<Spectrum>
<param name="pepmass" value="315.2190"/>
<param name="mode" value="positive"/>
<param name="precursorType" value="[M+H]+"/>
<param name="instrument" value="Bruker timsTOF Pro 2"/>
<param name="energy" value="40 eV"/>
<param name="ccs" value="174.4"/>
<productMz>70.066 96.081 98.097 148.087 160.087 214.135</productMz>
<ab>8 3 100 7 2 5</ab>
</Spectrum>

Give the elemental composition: C18H26N4O
Functional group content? tertiary amine; aniline nitrogen; benzene ring; piperidine; imidazole
Best-matching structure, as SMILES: Cn1c(NC2CCN(CC3CCOC3)CC2)nc2ccccc21
